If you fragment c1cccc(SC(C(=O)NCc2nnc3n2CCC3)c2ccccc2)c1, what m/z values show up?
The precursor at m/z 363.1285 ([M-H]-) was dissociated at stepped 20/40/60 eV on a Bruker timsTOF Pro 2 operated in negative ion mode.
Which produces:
           n           MZ           RA
           1      109.012           24
           2      121.012            4
           3      122.020            9
           4      199.059          100
           5      363.129           38
